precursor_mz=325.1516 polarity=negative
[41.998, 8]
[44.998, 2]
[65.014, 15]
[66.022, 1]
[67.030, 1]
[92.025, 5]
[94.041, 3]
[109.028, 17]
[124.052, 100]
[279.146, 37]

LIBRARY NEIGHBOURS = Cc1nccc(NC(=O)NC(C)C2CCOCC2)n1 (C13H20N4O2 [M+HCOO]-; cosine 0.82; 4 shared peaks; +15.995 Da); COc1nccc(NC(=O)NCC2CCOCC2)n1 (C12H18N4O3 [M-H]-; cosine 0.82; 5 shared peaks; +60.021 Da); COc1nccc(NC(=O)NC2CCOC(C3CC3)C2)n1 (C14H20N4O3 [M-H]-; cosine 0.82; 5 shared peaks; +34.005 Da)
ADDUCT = [M+HCOO]-
FORMULA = C13H20N4O3
SMILES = COc1nccc(NC(=O)NC2CCOC(C)(C)C2)n1
NAME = 1-(2,2-dimethyloxan-4-yl)-3-(2-methoxypyrimidin-4-yl)urea
INSTRUMENT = Orbitrap ID-X, MSn scans merged into one pseudo-MS2
COLLISION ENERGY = NCE 15/20/40/60 merged
